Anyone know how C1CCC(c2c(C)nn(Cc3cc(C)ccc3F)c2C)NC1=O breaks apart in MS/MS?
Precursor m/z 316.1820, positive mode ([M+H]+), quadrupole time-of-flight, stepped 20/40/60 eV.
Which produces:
77.0387 / 13 [C6H5+] | 97.0452 / 3 [C6H6F+] | 103.0548 / 13 | 123.0611 / 100 [C8H8F+] | 135.0922 / 2 [C8H11N2+] | 219.1297 / 3 [C13H16FN2+] | 316.1826 / 43 [C18H23FN3O+]
Ion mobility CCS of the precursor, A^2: 179.6
